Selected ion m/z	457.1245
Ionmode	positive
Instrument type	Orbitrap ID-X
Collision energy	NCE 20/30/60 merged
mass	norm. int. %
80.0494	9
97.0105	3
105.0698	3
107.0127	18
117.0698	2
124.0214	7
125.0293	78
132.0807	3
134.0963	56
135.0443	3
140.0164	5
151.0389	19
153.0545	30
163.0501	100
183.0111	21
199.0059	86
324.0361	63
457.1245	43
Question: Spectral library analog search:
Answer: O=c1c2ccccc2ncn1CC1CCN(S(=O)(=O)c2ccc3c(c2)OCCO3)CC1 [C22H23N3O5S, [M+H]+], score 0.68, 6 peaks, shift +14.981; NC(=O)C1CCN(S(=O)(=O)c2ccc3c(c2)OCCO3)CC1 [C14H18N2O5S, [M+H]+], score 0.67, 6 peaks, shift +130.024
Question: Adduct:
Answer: [M+H]+
Question: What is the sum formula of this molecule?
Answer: C23H24N2O4S2
Question: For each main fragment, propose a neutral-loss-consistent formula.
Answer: 324.0361 C14H14NO4S2+; 199.0059 C8H7O4S+; 183.0111 C8H7O3S+; 134.0963 C9H12N+; 125.0293 C6H7NS+
Question: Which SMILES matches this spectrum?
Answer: O=S(=O)(NCC(c1ccsc1)N1CCc2ccccc2C1)c1ccc2c(c1)OCCO2
